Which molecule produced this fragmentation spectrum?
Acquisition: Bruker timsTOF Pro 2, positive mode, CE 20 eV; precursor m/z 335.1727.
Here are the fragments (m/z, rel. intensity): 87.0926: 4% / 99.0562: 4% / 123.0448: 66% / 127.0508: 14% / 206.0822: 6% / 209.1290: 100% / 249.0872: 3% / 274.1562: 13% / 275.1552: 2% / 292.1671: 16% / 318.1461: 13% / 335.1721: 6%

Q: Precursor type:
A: [M+H]+
Q: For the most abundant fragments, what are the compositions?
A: 318.1461 C16H20N3O4+, 292.1671 C15H22N3O3+, 209.1290 C11H17N2O2+, 127.0508 C5H7N2O2+, 123.0448 C7H7O2+
Q: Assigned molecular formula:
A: C16H22N4O4
Q: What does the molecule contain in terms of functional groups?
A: amide; urea; piperazine; furan
Q: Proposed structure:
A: Cc1cc(C(=O)N2CCN(C(=O)C3(NC(N)=O)CC3)CC2)c(C)o1
